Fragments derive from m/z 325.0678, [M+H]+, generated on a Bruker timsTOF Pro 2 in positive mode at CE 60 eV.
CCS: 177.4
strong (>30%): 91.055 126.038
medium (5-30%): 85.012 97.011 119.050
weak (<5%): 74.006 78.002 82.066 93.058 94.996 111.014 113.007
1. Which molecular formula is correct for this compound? C14H16N2O3S2
2. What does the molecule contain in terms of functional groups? amide; sulfonamide; benzene ring; thiophene
3. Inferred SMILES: C(NC(=O)c1ccccc1C)c1ccc(S(=O)(=O)NC)s1
